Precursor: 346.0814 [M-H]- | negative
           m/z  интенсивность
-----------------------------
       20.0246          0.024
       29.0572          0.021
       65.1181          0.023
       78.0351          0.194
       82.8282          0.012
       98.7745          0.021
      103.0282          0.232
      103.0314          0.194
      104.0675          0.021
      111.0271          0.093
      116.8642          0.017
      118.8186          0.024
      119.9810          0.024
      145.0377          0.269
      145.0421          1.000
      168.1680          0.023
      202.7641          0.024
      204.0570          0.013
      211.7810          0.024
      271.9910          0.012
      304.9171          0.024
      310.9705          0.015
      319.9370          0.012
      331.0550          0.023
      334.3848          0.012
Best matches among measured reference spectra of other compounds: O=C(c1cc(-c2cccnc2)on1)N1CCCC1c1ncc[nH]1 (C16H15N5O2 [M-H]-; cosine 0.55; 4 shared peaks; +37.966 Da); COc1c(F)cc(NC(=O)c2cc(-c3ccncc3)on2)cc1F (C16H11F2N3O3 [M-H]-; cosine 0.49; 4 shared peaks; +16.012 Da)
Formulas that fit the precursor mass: C8H14F4N7O2P (+1.2 ppm), C17H12F3N3O2 (+1.5 ppm), C20H9N7 (-9.4 ppm); 91 CHNOPSFCl formulas within 10 ppm
Composition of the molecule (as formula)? C17H12F3N3O2
Give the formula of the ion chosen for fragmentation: C17H11F3N3O2-
Determine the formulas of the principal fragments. 78.0351 C5H4N-
Best-matching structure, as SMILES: c1(C)cc(NC(=O)c2cc(-c3cccnc3)on2)cc(C(F)(F)F)c1
Instrument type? Bruker timsTOF Pro 2
Energy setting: 60 eV
